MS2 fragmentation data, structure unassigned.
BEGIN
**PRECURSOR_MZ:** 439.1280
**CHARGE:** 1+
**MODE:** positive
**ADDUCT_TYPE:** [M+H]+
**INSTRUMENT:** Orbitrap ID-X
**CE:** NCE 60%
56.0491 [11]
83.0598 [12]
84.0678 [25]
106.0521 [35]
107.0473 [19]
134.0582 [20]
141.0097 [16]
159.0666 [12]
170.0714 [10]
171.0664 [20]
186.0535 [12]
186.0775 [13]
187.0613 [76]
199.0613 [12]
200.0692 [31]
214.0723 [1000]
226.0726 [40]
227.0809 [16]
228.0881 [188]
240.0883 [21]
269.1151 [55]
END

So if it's [M+H]+, the molecule itself is 439.1280 - 1.0073 = 438.1207 Da.
Of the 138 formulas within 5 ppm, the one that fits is C21H19ClN6O3 (0.0 ppm, RDBE 15).
Taking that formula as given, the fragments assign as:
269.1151 C13H13N6O+, loss of C8H7ClO2
228.0881 C11H10N5O+, loss of C10H10ClNO2
226.0726 C11H8N5O+, loss of C10H12ClNO2
214.0723 C10H8N5O+, loss of C11H12ClNO2
187.0613 C9H7N4O+, loss of C12H13ClN2O2
106.0521 C6H6N2+, loss of C15H14ClN4O3
Which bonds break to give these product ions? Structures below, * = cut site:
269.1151 *N1CCN(c2ccc3nnc(-c4ccco4)n3n2)CC1
187.0613 *c1ccc2nnc(-c3ccco3)n2n1
All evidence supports C21H19ClN6O3 with the connectivity O=C(COc1ccc(Cl)cc1)N1CCN(c2ccc3nnc(-c4ccco4)n3n2)CC1.
